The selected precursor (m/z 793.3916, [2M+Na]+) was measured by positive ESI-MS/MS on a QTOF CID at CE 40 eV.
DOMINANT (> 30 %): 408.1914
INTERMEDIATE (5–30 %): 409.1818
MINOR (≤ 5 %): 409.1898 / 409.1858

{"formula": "C21H27N3O4"}
